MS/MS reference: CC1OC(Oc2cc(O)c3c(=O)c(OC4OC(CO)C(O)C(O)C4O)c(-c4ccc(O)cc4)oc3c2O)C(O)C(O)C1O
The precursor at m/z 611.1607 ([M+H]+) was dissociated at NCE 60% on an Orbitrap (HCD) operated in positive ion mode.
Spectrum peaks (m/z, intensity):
Abundant [> 30 %]: 303.0497 | Less abundant [5–30 %]: 85.0278 | Low abundance [≤ 5 %]: 69.0330; 97.0278; 169.0126
